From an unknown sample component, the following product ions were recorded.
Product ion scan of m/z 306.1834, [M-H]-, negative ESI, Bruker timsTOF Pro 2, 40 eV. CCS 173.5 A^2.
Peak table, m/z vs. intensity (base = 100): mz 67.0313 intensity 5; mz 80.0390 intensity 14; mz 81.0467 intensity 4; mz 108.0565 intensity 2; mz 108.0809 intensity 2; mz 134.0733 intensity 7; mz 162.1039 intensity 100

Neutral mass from [M-H]-: 306.1834 + 1.0073 = 307.1907 Da.
Accurate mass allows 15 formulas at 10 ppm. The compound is C16H25N3O3 (+3.5 ppm, 6 rings plus double bonds).
Going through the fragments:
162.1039 C9H12N3-, loss of C7H12O3
134.0733 C7H8N3-, loss of C9H16O3
81.0467 C4H5N2-, loss of C12H19NO3
80.0390 C4H4N2-, loss of C12H20NO3
67.0313 C3H3N2-, loss of C13H21NO3
Substructures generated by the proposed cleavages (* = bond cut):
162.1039 *N(*)Cc1ccnn1C1CCCC1
81.0467 *Cc1ccnn1*
80.0390 *Cc1ccnn1*
67.0313 *c1ccnn1*
All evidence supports C16H25N3O3 with the connectivity COCC1(C(=O)O)CCCN1Cc1ccnn1C1CCCC1.
